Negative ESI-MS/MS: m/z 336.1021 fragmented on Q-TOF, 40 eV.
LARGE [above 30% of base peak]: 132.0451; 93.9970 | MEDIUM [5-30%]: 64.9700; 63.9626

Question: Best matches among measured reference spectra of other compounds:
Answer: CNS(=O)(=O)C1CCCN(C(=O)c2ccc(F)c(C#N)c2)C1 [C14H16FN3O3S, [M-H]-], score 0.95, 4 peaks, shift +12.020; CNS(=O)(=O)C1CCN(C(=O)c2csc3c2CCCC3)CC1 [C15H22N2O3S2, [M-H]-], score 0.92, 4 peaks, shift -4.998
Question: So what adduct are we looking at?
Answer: [M-H]-
Question: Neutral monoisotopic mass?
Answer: 337.1096
Question: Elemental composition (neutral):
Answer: C15H19N3O4S
Question: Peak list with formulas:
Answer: 132.0451 C8H6NO-; 93.9970 CH4NO2S-; 64.9700 HO2S-; 63.9626 O2S-
Question: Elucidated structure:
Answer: CNS(=O)(=O)C1CCCN(C(=O)c2cc3nc(C)ccc3o2)C1
